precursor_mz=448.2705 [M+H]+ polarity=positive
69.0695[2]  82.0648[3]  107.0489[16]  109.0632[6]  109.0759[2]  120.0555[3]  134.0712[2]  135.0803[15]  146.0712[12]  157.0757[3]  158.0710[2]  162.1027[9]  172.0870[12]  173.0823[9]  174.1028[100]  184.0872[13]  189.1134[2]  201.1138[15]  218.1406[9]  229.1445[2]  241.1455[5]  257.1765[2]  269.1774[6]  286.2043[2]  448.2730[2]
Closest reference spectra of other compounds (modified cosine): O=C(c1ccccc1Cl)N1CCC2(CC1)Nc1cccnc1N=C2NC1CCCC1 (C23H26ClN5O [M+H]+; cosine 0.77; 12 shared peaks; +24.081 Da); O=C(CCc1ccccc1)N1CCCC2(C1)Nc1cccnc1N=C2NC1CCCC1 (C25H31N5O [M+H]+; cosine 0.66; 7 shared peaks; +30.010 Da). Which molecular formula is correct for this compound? C26H33N5O2. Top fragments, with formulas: 218.1406 C11H16N5+; 201.1138 C11H13N4+; 184.0872 C11H10N3+; 174.1028 C10H12N3+; 172.0870 C10H10N3+; 146.0712 C8H8N3+; 135.0803 C9H11O+; 107.0489 C7H7O+. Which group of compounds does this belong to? Benzenoids / Benzene and substituted derivatives. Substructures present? amide, benzene ring, pyridine, piperidine. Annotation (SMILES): CCOc1ccc(CC(=O)N2CCC3(CC2)Nc2cccnc2N=C3NC2CCCC2)cc1. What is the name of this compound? 1-[3'-(CYCLOPENTYLAMINO)-1'H-SPIRO[PIPERIDINE-4,2'-PYRIDO[2,3-B]PYRAZIN]-1-YL]-2-(4-ETHOXYPHENYL)ETHAN-1-ONE. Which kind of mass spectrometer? Orbitrap ID-X. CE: NCE 60%.
